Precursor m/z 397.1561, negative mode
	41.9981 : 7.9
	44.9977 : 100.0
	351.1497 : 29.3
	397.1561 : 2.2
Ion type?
[M+HCOO]-
What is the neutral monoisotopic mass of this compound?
352.1569
What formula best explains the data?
C16H24N4O3S
Neutral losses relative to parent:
CH2O2 (formic acid from the adduct) to 351.1497
Structural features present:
amide, secondary amine, tertiary amine, sulfonamide, benzene ring, piperazine, pyrrolidine
Resolved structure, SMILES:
Cc1ccc(S(=O)(=O)N2CCC(N3CCNCC3)C2)cc1C(N)=O
Instrument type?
Orbitrap ID-X
Which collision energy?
merged NCE 15/20/60
